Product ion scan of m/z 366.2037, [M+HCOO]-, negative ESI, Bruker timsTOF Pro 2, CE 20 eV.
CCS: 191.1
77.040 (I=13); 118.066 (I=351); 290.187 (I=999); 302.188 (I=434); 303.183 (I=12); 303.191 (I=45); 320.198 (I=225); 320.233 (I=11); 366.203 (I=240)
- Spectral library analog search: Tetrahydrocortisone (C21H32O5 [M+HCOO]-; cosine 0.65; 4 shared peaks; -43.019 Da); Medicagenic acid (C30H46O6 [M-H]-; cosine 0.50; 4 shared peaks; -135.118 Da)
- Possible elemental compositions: C17H27N3O3 (+0.8 ppm), C14H28FN3O4 (-2.8 ppm), C17H30ClF2N (+6.3 ppm); 15 CHNOPSFCl formulas within 10 ppm
- Give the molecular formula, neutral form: C17H27N3O3
- Neutral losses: CH2O2 (formic acid from the adduct) to 320.198
- In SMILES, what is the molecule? C1(C)(C)CN(CCNC(=O)NC(CO)c2ccccc2)CCO1
